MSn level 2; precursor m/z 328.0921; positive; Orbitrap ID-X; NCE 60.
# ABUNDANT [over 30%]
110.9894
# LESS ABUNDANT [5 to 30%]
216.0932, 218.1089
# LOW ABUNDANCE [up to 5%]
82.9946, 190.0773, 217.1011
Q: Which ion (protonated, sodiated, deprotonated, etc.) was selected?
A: [M+H]+
Q: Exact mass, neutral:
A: 327.0842
Q: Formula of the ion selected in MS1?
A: C17H15FN3OS+
Q: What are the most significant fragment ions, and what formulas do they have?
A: 218.1089 C12H13FN3+, 216.0932 C12H11FN3+, 110.9894 C5H3OS+
Q: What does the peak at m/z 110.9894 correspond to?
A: C5H3OS+
Q: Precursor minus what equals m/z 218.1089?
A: C5H2OS
Q: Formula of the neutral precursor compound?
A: C17H14FN3OS
Q: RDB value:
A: 12
Q: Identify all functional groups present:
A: amide; benzene ring; thiophene; imidazole; aryl fluoride
Q: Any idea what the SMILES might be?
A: O=C(c1ccsc1)N1CCCn2cc(-c3ccccc3F)nc21
Q: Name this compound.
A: 2-(2-FLUOROPHENYL)-8-(THIOPHENE-3-CARBONYL)-5H,6H,7H,8H-IMIDAZO[1,2-A]PYRIMIDINE
